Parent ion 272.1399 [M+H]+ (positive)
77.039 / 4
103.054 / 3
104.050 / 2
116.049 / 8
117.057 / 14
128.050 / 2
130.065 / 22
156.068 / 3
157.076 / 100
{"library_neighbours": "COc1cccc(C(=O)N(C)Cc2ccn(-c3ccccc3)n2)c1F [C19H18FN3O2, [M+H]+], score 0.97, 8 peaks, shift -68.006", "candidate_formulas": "C15H17N3O2 (+2.0 ppm), C12H21ClF3N (+4.3 ppm), C9H19F2N3O4 (-6.4 ppm), C10H17F4N3O (+6.8 ppm); 18 CHNOPSFCl formulas within 10 ppm", "formula": "C15H17N3O2", "precursor_ion": "C15H18N3O2+", "fragments": "157.076 C10H9N2+; 156.068 C10H8N2+; 77.039 C6H5+", "smiles": "O=C(O)C1CCN(Cc2ccn(-c3ccccc3)n2)C1", "instrument": "Bruker timsTOF Pro 2", "collision_energy": "40 eV", "ccs": "165.2"}
